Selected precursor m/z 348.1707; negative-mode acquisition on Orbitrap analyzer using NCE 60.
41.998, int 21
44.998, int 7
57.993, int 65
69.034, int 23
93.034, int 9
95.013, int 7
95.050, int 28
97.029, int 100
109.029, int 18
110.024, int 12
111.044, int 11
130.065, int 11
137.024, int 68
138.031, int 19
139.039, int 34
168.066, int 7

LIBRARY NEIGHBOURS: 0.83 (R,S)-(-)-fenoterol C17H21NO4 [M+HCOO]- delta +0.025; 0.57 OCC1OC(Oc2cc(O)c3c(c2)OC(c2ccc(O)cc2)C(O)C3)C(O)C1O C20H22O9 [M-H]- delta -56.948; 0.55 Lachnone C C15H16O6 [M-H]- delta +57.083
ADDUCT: [M-H]-
FORMULA: C21H23N3O2
CLASS: Tryptamines and derivatives
SMILES: Cc1[nH]c2ccccc2c1CCNCc1ccc(C=CC(=O)NO)cc1
NAME: Panobinostat
